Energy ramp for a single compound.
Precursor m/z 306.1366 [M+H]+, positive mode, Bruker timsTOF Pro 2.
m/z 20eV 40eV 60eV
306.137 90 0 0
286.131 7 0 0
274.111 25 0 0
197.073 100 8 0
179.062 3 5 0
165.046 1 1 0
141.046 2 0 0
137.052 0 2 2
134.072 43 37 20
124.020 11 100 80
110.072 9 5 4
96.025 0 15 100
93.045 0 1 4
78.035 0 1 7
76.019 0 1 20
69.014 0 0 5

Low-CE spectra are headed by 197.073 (C9H10FN2O2+); high-CE spectra are headed by 96.025 (C5H3FN+).
1. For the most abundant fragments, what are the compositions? 274.111 C13H13FN5O+, 197.073 C9H10FN2O2+, 124.020 C6H3FNO+, 96.025 C5H3FN+
2. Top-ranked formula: C14H16FN5O2
3. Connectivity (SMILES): COC1CC(c2nc(C)n[nH]2)N(C(=O)c2ccncc2F)C1
4. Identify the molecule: 3-fluoro-4-[(2S,4R)-4-methoxy-2-(3-methyl-1H-1,2,4-triazol-5-yl)pyrrolidine-1-carbonyl]pyridine
